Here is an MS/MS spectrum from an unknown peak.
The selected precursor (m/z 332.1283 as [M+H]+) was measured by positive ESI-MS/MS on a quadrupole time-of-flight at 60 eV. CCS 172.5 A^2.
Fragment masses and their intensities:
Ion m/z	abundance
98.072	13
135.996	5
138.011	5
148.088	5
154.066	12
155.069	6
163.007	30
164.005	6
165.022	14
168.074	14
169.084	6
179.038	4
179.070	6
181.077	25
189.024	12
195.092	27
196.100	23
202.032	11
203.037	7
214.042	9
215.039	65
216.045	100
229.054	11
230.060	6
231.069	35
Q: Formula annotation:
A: C16H18ClN5O
Q: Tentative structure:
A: Cn1cnnc1CC1(O)CCCN(c2cc(Cl)ccc2C#N)C1
